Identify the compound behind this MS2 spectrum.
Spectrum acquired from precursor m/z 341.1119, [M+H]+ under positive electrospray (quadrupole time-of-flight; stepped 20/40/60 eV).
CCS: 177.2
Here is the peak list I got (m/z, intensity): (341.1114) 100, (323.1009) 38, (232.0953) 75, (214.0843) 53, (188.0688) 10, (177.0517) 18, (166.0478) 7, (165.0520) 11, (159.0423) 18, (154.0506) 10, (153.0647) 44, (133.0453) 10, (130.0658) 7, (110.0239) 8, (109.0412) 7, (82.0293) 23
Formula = C16H15F3N2O3
Smiles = O=C(Cc1ccon1)N1CCOC(c2ccc(C(F)(F)F)cc2)C1
